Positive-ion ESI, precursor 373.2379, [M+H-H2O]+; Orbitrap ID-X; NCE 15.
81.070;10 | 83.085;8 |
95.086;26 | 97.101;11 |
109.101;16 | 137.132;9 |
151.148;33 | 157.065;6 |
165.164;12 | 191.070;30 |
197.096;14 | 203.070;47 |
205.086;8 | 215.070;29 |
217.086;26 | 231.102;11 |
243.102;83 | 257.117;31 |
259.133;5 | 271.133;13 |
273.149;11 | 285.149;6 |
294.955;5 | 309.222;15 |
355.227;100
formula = C23H34O5
fragments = 355.227 C23H31O3+; 257.117 C16H17O3+; 243.102 C15H15O3+; 203.070 C12H11O3+; 151.148 C11H19+
class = Benzenoids > Benzene and substituted derivatives > Phenoxyacetic acid derivatives
smiles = CCCCCC(O)CCC1C(O)CC2Cc3c(cccc3OCC(=O)O)CC21
name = Treprostinil
